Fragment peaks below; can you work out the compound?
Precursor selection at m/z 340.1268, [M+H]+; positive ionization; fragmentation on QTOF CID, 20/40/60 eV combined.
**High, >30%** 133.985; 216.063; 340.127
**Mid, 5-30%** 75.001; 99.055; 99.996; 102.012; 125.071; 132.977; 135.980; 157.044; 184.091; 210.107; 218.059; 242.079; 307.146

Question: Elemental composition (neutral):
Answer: C14H21N5OS2
Question: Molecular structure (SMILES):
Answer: CCc1nnc(C(C)Sc2nnc(NC3CCCCC3)s2)o1
Question: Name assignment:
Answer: N-cyclohexyl-5-{[1-(5-ethyl-1,3,4-oxadiazol-2-yl)ethyl]sulfanyl}-1,3,4-thiadiazol-2-amine
